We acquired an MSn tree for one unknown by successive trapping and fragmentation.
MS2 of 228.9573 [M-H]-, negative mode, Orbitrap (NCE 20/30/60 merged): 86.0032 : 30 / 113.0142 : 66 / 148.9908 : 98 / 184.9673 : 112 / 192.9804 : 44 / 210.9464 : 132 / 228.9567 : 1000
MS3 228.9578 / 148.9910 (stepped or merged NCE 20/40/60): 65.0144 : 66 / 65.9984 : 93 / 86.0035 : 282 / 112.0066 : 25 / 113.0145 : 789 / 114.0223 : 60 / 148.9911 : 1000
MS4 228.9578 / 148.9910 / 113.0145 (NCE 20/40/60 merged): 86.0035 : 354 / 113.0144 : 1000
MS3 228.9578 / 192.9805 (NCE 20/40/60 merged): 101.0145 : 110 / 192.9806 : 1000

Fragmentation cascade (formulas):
C8H3Cl2N2O2-, minus CHClO2 gives C7H2ClN2-, minus ClH gives C7HN2-
C8H3Cl2N2O2-, minus ClH gives C8H2ClN2O2-
Assigned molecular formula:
C8H4Cl2N2O2
Give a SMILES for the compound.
[nH]1c(O)c(N=O)c2ccc(Cl)c(Cl)c12
